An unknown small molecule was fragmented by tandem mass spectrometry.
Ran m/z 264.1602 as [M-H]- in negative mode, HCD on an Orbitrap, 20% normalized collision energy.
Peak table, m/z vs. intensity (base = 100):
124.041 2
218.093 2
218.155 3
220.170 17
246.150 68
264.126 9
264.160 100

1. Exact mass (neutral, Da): 265.1678
2. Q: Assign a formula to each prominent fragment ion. 246.150 C15H20NO2-, 220.170 C14H22NO-
3. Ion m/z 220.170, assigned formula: C14H22NO-
4. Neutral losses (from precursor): H2O (water) to 246.150, CO2 (carbon dioxide) to 220.170
5. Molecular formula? C15H23NO3
6. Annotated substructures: carboxylic acid; amide
7. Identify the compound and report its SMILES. CC1CCC(NC(=O)C2CC=CCC2C(=O)O)CC1
